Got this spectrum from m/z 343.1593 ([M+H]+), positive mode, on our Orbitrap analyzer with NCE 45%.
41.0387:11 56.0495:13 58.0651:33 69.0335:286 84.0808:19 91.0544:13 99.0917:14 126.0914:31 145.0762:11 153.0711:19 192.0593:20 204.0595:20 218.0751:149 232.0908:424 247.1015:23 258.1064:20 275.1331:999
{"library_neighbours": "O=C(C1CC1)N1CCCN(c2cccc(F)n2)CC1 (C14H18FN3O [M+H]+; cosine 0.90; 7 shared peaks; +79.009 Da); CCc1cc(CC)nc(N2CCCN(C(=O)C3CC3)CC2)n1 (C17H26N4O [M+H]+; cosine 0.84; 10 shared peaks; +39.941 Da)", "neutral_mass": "342.1514", "candidate_formulas": "C13H25F2N2O4P (+0.1 ppm), C10H24ClFN8S (+0.9 ppm), C18H22N4OS (+1.7 ppm), C10H18N10O4 (+2.3 ppm), C14H30O5S2 (-4.2 ppm); 25 CHNOPSFCl formulas within 5 ppm", "formula": "C18H22N4OS", "fragments": "275.1331 C14H19N4S+; 232.0908 C12H14N3S+; 69.0335 C4H5O+", "smiles": "O=C(C1CC1)N1CCCN(c2nnc(Cc3ccccc3)s2)CC1"}
